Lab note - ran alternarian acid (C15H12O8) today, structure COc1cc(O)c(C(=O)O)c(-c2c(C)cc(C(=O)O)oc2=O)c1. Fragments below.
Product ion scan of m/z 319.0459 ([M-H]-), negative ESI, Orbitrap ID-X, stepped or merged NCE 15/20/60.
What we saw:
DOMINANT (>30%): m/z 247.0601 [C13H11O5-]	188.0475
INTERMEDIATE (5-30%): m/z 275.0551 [C14H11O6-]	231.0655 [C13H11O4-]	203.0708 [C12H11O3-]	187.0760 [C12H11O2-]	187.0397	173.0241	172.0528	161.0606	160.0528	159.0450
MINOR (<5%): m/z 319.0443 [C15H11O8-]	171.0450	146.0372	144.0580
